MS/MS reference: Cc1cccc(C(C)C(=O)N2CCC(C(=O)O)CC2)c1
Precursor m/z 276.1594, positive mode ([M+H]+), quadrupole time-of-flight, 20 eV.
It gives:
112.076 14 C6H10NO+
119.086 74 C9H11+
130.087 100 C6H12NO2+
276.160 89 C16H22NO3+
